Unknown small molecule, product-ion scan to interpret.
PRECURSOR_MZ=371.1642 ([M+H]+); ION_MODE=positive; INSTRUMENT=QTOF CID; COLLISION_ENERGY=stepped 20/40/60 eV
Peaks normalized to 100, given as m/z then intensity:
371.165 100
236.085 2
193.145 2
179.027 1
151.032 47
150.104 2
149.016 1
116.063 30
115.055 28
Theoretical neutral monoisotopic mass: 370.1560
Give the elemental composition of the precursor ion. C20H24ClN4O+
Q: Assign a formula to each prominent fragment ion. 151.032 C9H8Cl+; 116.063 C9H8+; 115.055 C9H7+
Determine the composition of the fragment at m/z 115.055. C9H7+
Loss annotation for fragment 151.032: C11H16N4O
Anyone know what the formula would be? C20H23ClN4O
Sum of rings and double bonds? 11
Please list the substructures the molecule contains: amide, benzene ring, aryl chloride
Which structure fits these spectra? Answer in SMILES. Cc1ccc(N2CCCN(C(=O)C3(c4ccc(Cl)cc4)CC3)CC2)nn1
Known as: 1-[1-(4-chlorophenyl)cyclopropanecarbonyl]-4-(6-methylpyridazin-3-yl)-1,4-diazepane
